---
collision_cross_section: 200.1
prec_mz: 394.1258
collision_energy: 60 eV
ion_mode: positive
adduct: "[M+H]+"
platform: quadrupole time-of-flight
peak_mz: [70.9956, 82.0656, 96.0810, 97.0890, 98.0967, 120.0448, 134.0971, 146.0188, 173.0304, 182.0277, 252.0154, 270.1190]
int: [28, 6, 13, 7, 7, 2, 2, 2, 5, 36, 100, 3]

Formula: C18H23N3O3S2
Smiles: CC1(C(N)=O)CCCCN1Cc1csc(-c2ccc(S(C)(=O)=O)cc2)n1
